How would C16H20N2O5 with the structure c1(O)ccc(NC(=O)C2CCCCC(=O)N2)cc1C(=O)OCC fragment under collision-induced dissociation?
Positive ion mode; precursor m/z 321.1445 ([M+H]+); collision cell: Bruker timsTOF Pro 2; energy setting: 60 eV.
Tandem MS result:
S (> 30 %): 84.081 [C5H10N+] / 67.054 [C5H7+] / 108.044 [C6H6NO+] / 136.040 [C7H6NO2+] / 70.065 [C4H8N+] / 69.070 [C5H9+] / 80.049 [C5H6N+] | M (5–30 %): 95.049 [C6H7O+] / 94.066 [C6H8N+] / 106.028 [C6H4NO+] / 134.024 [C7H4NO2+] / 112.076 [C6H10NO+] / 65.040 [C5H5+] / 162.021 / 77.038 [C6H5+] / 82.065 [C5H8N+]
Ion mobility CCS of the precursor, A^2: 179.8
